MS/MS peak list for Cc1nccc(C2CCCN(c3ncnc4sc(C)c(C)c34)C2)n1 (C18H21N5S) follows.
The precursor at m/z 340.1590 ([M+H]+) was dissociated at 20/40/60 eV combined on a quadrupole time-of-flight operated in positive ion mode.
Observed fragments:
m/z,intensidad (%),asignación
120.0816,4,C8H10N+
132.0715,2,
135.0926,13,C8H11N2+
145.0769,9,C9H9N2+
146.0845,14,C9H10N2+
161.1082,29,C10H13N2+
163.0330,5,C8H7N2S+
180.0601,3,C8H10N3S+
192.0602,3,C9H10N3S+
206.0756,6,C10H12N3S+
218.0756,8,C11H12N3S+
282.1071,2,
340.1609,100,C18H22N5S+
